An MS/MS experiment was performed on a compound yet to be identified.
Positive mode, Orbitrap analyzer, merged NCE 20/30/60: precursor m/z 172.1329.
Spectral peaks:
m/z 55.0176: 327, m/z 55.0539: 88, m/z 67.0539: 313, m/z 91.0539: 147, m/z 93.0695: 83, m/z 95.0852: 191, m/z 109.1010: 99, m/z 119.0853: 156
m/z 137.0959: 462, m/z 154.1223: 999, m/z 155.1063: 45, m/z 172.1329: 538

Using [M+H]+, the arithmetic 172.1329 - 1.0073 gives 171.1256 Da for M.
One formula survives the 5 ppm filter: C9H17NO2, -1.8 ppm off, RDBE 2.
Sub-formulas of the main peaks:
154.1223 C9H16NO+, loss of water (H2O)
137.0959 C9H13O+, loss of H5NO
119.0853 C9H11+, loss of H7NO2
109.1010 C8H13+, loss of CH5NO2
95.0852 C7H11+, loss of C2H7NO2
67.0539 C5H7+, loss of C4H11NO2
55.0176 C3H3O+, loss of C6H15NO
Substructure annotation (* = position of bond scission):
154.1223 *C(=O)CC1(CN)CCCCC1
137.0959 *CC1(CC(*)=O)CCCCC1
109.1010 *CC1(C*)CCCCC1
67.0539 *CCCCC*
Confirmed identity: gabapentin, C9H17NO2, NCC1(CC(=O)O)CCCCC1
So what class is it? Amino acids, peptides, and analogues
